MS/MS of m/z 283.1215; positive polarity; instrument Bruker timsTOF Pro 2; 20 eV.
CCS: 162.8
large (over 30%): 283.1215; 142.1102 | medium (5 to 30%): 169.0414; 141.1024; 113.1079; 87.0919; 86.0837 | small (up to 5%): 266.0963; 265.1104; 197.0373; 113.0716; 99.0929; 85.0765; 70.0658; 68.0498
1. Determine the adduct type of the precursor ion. [M+H]+
2. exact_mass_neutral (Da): 282.1135
3. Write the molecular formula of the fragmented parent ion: C14H20ClN2O2+
4. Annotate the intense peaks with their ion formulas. 169.0414 C9H10ClO+, 142.1102 C7H14N2O+, 113.1079 C6H13N2+
5. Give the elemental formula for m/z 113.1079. C6H13N2+
6. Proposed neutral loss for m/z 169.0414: C5H10N2O
7. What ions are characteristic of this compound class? 70.0658 = pyrrolinium (proline/pyrrolidine immonium)
8. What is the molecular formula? C14H19ClN2O2
9. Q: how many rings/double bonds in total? 6
10. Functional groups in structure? amide; primary amine; benzene ring; pyrrolidine; aryl chloride
11. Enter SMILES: O=C(C(C)Oc1cc(C)ccc1Cl)N1CCC(N)C1
